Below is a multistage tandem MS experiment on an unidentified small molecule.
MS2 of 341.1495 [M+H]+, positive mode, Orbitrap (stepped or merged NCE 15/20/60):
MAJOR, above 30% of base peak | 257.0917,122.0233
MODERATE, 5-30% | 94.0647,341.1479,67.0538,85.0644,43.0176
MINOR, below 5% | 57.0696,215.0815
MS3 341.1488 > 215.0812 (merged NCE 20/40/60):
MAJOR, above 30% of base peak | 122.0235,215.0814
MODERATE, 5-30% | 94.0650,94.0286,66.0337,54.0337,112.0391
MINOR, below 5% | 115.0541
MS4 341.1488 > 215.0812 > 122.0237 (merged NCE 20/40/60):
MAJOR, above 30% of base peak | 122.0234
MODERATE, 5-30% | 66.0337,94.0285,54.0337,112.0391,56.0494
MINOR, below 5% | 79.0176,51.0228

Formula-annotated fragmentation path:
C19H21N2O4+ -(C7H10O2)-> C12H11N2O2+ -(C6H7N)-> C6H4NO2+
Which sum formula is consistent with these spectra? C19H20N2O4
Top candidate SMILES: CC(=O)c1cccc(NC(=O)c2ccc(OC3CCOCC3)nc2)c1
Give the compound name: N-(3-acetylphenyl)-6-(oxan-4-yloxy)pyridine-3-carboxamide
